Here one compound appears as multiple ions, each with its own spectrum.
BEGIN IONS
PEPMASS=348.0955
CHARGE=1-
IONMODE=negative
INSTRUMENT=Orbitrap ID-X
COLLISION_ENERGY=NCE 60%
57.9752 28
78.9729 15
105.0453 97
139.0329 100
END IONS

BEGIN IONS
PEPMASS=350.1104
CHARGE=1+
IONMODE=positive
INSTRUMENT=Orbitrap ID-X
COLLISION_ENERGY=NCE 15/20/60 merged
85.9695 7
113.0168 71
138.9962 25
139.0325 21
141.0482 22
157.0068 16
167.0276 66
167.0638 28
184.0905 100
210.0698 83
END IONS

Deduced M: 349.1028 from 348.0955 as [M-H]-, 349.1031 from 350.1104 as [M+H]+.
formula	C15H19N5OS2
fragments	from the [M-H]- precursor, 139.0329 C6H7N2S-; 105.0453 C6H5N2-
smiles	O=C(Nc1nc(C2CC2)cs1)NC1CCN(c2nccs2)CC1
